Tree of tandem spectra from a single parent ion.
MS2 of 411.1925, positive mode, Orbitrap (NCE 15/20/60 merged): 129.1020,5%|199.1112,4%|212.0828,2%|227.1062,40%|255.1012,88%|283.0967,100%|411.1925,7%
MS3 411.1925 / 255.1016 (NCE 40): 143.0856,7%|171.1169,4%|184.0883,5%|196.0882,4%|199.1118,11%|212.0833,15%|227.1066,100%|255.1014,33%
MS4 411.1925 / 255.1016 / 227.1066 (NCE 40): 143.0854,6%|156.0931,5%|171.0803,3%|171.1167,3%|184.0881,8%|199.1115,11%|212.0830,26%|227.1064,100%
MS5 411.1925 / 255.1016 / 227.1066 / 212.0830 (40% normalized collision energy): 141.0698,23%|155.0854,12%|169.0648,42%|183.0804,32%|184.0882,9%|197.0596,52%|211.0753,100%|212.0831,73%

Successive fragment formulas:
C23H27N2O5+, minus C7H12N2O2 gives C16H15O3+, minus CO gives C15H15O2+, minus CH3 gives C14H12O2+
What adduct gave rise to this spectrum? [M+H]+
So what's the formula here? C23H26N2O5
Structure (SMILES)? Cc1oc2c(C)c3oc(=O)c(CC(=O)N4CCC(C(N)=O)CC4)c(C)c3cc2c1C
